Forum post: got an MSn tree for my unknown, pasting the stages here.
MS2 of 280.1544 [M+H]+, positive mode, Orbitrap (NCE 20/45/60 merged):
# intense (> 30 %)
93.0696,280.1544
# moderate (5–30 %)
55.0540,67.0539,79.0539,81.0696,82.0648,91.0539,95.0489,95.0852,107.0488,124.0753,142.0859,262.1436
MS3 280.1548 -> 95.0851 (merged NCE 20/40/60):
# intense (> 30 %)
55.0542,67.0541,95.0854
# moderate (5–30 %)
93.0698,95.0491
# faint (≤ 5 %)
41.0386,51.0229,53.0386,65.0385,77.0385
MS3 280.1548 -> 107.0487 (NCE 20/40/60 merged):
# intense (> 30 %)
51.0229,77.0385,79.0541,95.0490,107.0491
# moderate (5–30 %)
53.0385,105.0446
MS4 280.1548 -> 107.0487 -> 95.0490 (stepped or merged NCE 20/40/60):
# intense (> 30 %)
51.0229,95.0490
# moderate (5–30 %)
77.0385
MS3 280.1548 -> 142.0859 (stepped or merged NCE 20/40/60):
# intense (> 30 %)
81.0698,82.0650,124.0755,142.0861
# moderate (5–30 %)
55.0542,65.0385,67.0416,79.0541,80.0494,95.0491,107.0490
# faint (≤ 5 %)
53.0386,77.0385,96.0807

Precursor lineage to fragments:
C15H22NO4+ -(C8H11NO4)-> C7H11+
C15H22NO4+ -(C8H15NO3)-> C7H7O+ -(C)-> C6H7O+
C15H22NO4+ -(C8H10O2)-> C7H12NO2+
{"formula": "C15H21NO4", "smiles": "O=C(NC1CC=CCC1C(=O)O)C1CCC2CC1CO2"}
